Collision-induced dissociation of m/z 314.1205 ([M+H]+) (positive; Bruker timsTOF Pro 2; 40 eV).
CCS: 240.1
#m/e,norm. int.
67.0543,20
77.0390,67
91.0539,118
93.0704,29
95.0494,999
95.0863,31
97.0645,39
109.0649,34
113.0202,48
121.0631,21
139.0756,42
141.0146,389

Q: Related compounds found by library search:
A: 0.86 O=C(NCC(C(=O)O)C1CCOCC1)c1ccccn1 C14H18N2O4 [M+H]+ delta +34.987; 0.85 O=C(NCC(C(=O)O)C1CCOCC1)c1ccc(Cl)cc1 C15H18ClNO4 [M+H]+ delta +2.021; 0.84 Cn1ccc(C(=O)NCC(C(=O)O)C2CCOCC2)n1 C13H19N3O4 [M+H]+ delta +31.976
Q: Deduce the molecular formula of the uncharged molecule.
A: C15H17F2NO4
Q: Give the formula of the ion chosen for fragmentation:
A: C15H18F2NO4+
Q: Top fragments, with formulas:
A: 141.0146 C7H3F2O+, 139.0756 C8H11O2+, 113.0202 C6H3F2+, 109.0649 C7H9O+, 97.0645 C6H9O+, 95.0494 C6H7O+, 91.0539 C7H7+, 77.0390 C6H5+
Q: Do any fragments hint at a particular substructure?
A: 77.0390 = phenyl
Q: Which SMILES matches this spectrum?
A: O=C(NCC(C(=O)O)C1CCOCC1)c1cc(F)cc(F)c1
